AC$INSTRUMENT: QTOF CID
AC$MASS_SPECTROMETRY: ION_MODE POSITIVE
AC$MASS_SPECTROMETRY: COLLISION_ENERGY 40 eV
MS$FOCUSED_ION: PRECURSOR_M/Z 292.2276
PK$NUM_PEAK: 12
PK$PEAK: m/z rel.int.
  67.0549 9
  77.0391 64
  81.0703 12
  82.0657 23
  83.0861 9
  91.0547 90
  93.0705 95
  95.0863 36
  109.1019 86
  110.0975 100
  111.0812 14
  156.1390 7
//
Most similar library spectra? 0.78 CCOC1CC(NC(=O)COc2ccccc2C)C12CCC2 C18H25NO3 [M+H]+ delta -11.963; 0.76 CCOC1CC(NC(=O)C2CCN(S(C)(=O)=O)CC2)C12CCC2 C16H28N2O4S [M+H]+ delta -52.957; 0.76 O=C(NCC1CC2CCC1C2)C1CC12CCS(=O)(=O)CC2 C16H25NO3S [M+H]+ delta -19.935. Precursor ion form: [M+H]+. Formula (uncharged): C18H29NO2. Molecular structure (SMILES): C1CCC12C(NC(=O)CC1CC3CCC1C3)CC2OCC. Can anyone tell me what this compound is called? 2-{bicyclo[2.2.1]heptan-2-yl}-N-{3-ethoxyspiro[3.3]heptan-1-yl}acetamide.
